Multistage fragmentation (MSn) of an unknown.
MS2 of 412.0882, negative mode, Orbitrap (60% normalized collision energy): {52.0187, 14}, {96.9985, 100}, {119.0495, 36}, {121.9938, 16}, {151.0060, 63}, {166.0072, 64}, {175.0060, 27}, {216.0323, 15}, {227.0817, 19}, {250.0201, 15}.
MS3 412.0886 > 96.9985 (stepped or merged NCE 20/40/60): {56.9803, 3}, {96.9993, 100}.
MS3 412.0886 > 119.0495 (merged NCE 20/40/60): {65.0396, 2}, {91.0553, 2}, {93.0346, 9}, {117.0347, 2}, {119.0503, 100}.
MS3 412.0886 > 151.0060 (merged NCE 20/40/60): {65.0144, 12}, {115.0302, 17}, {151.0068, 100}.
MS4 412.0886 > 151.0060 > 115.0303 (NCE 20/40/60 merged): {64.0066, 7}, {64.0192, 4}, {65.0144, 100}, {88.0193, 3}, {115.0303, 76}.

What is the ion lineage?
C21H19ClN3O2S- -(C13H12ClN3OS)-> C8H7O-
1. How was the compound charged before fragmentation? [M-H]-
2. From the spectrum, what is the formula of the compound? C21H20ClN3O2S
3. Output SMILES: COc1ccc(CCC(=O)Nc2c3c(nn2-c2ccc(Cl)cc2)CSC3)cc1
